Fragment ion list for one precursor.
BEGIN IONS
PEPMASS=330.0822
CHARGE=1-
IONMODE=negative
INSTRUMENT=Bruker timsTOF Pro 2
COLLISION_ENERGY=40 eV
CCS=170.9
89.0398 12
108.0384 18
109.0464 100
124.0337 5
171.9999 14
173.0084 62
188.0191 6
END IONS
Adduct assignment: [M-H]-
Which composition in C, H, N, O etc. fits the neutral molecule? C14H18FNO5S
Putative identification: 1-(3-fluoro-5-methylbenzenesulfonyl)-2-(methoxymethyl)pyrrolidine-2-carboxylic acid
Give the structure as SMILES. COCC1(C(=O)O)CCCN1S(=O)(=O)c1cc(C)cc(F)c1
